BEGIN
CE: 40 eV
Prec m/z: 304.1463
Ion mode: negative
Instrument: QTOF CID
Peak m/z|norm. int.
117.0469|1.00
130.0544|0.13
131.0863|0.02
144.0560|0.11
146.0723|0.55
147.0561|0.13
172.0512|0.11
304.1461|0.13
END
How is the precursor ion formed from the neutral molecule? [M-H]-
Assign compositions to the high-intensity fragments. 172.0512 C9H6N3O-; 146.0723 C8H8N3-; 144.0560 C8H6N3-; 130.0544 C8H6N2-; 117.0469 C7H5N2-
Which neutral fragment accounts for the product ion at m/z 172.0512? C10H12
What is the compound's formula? C19H19N3O
Sum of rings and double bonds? 12
Title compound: N-[(1H-1,3-benzodiazol-2-yl)methyl]-1-(3-methylphenyl)cyclopropane-1-carboxamide
Assigned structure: c1cc(C)cc(C2(C(=O)NCc3nc4ccccc4[nH]3)CC2)c1
